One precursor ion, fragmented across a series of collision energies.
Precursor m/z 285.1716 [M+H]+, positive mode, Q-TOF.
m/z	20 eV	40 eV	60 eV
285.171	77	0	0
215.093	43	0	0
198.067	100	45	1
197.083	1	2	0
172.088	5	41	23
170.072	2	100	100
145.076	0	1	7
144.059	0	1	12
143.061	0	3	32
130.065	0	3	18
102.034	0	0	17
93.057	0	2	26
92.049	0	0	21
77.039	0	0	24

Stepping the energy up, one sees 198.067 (C11H8N3O+) lose its lead to 170.072 (C10H8N3+).
{"fragments": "215.093 C11H11N4O+, 198.067 C11H8N3O+, 172.088 C10H10N3+, 170.072 C10H8N3+, 143.061 C9H7N2+, 130.065 C9H8N+, 102.034 C7H4N+, 93.057 C6H7N+", "formula": "C16H20N4O", "smiles": "CC(C)C(C)NC(=O)c1cccc(Nc2ncccn2)c1"}
